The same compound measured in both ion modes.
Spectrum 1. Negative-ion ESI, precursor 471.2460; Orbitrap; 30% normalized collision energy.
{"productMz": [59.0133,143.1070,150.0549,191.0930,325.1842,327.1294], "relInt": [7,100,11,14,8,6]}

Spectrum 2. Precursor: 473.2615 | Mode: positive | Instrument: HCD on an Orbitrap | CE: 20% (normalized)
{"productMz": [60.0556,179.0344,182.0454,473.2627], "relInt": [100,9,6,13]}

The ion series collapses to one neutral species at 472.2533 from 471.2460 as [M-H]-, 472.2542 from 473.2615 as [M+H]+.
{"formula": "C21H36N4O8", "fragments": "from the [M+H]+ precursor, 182.0454 C8H8NO4+; 60.0556 CH6N3+", "name": "Laninamivir octanoate", "smiles": "CCCCCCCC(=O)OCC(O)C(OC)C1OC(C(=O)O)=CC(N=C(N)N)C1NC(C)=O"}
